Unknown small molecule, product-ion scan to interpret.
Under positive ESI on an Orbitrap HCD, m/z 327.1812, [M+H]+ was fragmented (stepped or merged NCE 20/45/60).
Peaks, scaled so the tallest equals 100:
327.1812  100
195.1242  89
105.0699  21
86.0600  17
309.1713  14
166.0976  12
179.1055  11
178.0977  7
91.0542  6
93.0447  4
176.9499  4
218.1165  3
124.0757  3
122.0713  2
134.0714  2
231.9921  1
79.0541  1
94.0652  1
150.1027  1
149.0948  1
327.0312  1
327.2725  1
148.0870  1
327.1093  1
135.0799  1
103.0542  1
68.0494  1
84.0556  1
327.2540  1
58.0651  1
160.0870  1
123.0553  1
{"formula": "C18H22N4O2", "smiles": "O=C(CCc1ccccc1)NCc1nccc(N2CCOCC2)n1"}
